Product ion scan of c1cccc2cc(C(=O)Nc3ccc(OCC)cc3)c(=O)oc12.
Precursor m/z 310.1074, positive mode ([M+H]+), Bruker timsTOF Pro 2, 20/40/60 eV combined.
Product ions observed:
m/z 75.0233, Int. 5.6 [C6H3+]
m/z 89.0390, Int. 15.3 [C7H5+]
m/z 101.0393, Int. 22.9 [C8H5+]
m/z 145.0291, Int. 8.0 [C9H5O2+]
m/z 173.0240, Int. 100.0 [C10H5O3+]
m/z 235.0632, Int. 3.6 [C15H9NO2+]
m/z 236.0689, Int. 2.8 [C15H10NO2+]
m/z 264.0651, Int. 12.0 [C16H10NO3+]
m/z 292.0969, Int. 32.5 [C18H14NO3+]
m/z 310.1072, Int. 11.9 [C18H16NO4+]
Ion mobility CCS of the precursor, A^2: 173.1
